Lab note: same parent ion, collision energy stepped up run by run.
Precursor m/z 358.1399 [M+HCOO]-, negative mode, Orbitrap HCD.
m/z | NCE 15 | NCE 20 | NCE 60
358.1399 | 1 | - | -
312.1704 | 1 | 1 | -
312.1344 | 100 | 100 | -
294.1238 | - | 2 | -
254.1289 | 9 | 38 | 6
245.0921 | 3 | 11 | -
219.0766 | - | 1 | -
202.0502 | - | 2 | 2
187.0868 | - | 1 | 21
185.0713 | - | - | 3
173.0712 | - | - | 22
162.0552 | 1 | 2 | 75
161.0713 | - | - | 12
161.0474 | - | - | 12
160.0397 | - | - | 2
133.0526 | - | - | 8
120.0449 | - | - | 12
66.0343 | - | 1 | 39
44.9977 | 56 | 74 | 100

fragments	312.1344 C17H18N3O3-; 254.1289 C15H16N3O-; 245.0921 C13H13N2O3-; 187.0868 C11H11N2O-; 173.0712 C10H9N2O-; 162.0552 C9H8NO2-; 161.0713 C9H9N2O-; 161.0474 C9H7NO2-
formula	C17H19N3O3
smiles	C1Cc2ccc(OCC(=O)NCCn3cccc3)cc2NC1=O
